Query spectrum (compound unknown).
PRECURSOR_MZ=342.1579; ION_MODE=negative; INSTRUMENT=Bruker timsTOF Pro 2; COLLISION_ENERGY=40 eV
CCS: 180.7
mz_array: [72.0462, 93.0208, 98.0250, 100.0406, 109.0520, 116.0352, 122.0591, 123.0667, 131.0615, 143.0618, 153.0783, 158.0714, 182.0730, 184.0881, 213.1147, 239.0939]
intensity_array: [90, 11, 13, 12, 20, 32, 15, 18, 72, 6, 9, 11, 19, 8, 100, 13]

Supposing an [M-H]- ion, M works out to 342.1579 + 1.0073 = 343.1652 Da.
Got 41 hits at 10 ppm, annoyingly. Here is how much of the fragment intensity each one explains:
C17H21N5O3 +2.1 ppm, 100%
C15H26N3O4P -2.7 ppm, 94%
C16H26ClN3O3 -3.2 ppm, 90%
C11H22N9O2P +5.2 ppm, 96%
C12H19F2N9O -8.4 ppm, 93%
We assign C17H21N5O3, which fits the MS/MS peaks best (+2.1 ppm; RDBE = 10).
Annotated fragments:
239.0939 C13H11N4O-, loss of C4H9NO2
213.1147 C12H13N4-, loss of C5H7NO3
182.0730 C11H8N3-, loss of C6H12N2O3
158.0714 C9H8N3-, loss of C8H12N2O3
153.0783 C6H9N4O-, loss of C11H11NO2
123.0667 C5H7N4-, loss of C12H13NO3
100.0406 C4H6NO2-, loss of C13H14N4O
98.0250 C4H4NO2-, loss of C13H16N4O
72.0462 C3H6NO-, loss of C14H14N4O2
What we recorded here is 3-[3-(1-benzyl-1H-1,2,4-triazol-5-yl)morpholin-4-yl]-N-methyl-3-oxopropanamide, with formula C17H21N5O3 and SMILES CNC(=O)CC(=O)N1CCOCC1c1ncnn1Cc1ccccc1.
